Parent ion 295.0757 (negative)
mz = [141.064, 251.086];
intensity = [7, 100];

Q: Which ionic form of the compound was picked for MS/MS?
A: [M-H]-
Q: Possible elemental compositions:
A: C13H16N2O4S (-0.3 ppm), C14H17O5P (+5.5 ppm), C13H16F4OS (-9.5 ppm); 50 CHNOPSFCl formulas within 10 ppm
Q: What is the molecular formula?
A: C13H16N2O4S
Q: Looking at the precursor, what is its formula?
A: C13H15N2O4S-
Q: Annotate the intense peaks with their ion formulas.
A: 251.086 C12H15N2O2S-
Q: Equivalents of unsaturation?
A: 7
Q: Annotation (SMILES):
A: C1(=O)NCCN(C(=O)c2ccc(C(=O)O)s2)C1C(C)C
Q: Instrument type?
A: Bruker timsTOF Pro 2
Q: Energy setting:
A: 20/40/60 eV combined
Q: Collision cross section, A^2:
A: 237.2
